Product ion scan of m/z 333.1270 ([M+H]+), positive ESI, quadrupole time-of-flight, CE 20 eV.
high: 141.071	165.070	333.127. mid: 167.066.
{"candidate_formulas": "C11H19F3N2O6 (+0.6 ppm), C17H20N2O3S (+0.8 ppm), C20H16F4 (+2.7 ppm); 71 CHNOPSFCl formulas within 10 ppm", "formula": "C17H20N2O3S", "fragments": "141.071 C11H9+", "smiles": "CS(=O)(=O)NC1CCN(C(=O)Cc2cccc3ccccc23)C1", "name": "N-{1-[2-(naphthalen-1-yl)acetyl]pyrrolidin-3-yl}methanesulfonamide"}
